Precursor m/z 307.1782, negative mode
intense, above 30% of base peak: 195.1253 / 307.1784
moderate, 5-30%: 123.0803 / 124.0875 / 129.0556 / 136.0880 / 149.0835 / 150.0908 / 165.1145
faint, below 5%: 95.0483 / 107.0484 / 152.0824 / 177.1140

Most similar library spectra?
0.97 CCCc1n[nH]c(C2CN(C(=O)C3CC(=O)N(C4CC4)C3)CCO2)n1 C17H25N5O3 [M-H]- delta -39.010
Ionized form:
[M-H]-
Monoisotopic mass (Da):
308.1848
Elemental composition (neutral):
C15H24N4O3
What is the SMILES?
CCCc1n[nH]c(C2CN(C(=O)COCC3CC3)CCO2)n1
Instrument:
Bruker timsTOF Pro 2
Which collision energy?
stepped 20/40/60 eV
CCS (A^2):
175.7
